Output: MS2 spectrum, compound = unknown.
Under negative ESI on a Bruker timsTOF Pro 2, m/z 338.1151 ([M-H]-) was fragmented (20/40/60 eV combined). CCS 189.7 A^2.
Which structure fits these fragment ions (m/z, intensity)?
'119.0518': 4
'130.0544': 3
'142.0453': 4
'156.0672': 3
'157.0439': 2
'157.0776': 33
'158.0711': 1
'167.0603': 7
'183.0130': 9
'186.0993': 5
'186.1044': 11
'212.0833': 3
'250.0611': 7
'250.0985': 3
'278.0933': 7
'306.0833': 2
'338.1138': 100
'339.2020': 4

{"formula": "C18H17N3O4", "smiles": "COC(=O)c1coc(C(=O)N2CCCC2c2nc3ccccc3[nH]2)c1"}
